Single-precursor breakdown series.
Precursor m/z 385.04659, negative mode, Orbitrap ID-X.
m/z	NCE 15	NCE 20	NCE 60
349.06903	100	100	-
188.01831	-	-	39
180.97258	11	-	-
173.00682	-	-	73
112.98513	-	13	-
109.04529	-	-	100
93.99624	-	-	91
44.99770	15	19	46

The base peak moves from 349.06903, C13H18FN2O4S2-, at the lowest energy to 109.04529, C7H6F-, at the highest.
1. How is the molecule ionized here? [M+Cl]-
2. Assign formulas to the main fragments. 349.06903 C13H18FN2O4S2-; 188.01831 C7H7FNO2S-; 109.04529 C7H6F-; 93.99624 CH4NO2S-
3. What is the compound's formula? C13H19FN2O4S2
4. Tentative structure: Cc1ccc(S(=O)(=O)N2CCCC(NS(C)(=O)=O)C2)cc1F
